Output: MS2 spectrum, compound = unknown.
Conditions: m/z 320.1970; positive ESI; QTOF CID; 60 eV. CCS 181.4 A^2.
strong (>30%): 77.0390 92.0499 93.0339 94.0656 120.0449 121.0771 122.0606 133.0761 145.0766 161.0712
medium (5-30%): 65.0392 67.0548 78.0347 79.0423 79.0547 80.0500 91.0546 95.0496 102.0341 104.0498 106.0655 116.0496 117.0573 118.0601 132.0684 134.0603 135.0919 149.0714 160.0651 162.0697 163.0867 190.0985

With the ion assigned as [M+H]+, the free molecule has mass 320.1970 - 1.0073 = 319.1897.
Taking C17H25N3O3 from the 15 candidates at 10 ppm (+0.4 ppm error, RDBE 7).
Candidate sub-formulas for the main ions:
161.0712 C9H9N2O+, loss of C8H17NO2
133.0761 C8H9N2+, loss of C9H17NO3
122.0606 C7H8NO+, loss of C10H18N2O2
120.0449 C7H6NO+, loss of C10H20N2O2
94.0656 C6H8N+, loss of C11H18N2O3
92.0499 C6H6N+, loss of C11H20N2O3
77.0390 C6H5+, loss of C11H21N3O3
Q: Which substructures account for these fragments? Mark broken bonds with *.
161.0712 *C(=O)c1cnc(C)nc1C1CC1
133.0761 *c1cnc(C)nc1C1CC1
Hence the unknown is COCC1CN(C(=O)c2cnc(C)nc2C2CC2)CC(C)(C)O1, corresponding to C17H25N3O3.
